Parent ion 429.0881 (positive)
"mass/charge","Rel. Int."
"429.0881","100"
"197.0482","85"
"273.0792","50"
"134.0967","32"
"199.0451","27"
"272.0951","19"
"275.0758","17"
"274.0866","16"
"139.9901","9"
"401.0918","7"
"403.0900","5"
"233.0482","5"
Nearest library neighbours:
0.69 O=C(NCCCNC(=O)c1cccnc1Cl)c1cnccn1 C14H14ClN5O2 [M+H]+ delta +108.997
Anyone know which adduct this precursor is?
[M+H]+
Which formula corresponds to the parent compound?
C21H18Cl2N4O2
What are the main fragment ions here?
401.0918 C20H19Cl2N4O+, 273.0792 C15H14ClN2O+, 272.0951 C15H15ClN3+, 233.0482 C12H10ClN2O+, 197.0482 C9H10ClN2O+, 139.9901 C6H3ClNO+, 134.0967 C9H12N+
List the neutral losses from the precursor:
CO (carbon monoxide) to 401.0918
Tentative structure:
CC(CN(C(=O)c1ccncc1Cl)c1ccccc1)NC(=O)c1ccncc1Cl
Instrument:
Bruker timsTOF Pro 2
Collision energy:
20 eV
Collision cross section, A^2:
199.9
